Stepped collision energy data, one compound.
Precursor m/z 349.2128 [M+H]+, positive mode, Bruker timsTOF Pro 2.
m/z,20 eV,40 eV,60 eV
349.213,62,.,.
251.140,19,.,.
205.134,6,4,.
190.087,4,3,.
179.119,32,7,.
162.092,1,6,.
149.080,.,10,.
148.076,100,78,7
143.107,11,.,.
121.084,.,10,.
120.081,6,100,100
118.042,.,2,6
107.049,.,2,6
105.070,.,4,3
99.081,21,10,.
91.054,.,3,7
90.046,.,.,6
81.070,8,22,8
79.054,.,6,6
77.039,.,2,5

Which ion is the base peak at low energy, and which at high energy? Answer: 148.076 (C9H10NO+) and 120.081 (C8H10N+), respectively.
Q: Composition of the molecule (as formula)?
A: C19H28N2O4
Q: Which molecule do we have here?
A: N-methyl-4-({N-methyl-2-[(oxan-2-yl)methoxy]propanamido}methyl)benzamide
Q: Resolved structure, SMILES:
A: c1cc(CN(C)C(=O)C(C)OCC2CCCCO2)ccc1C(=O)NC
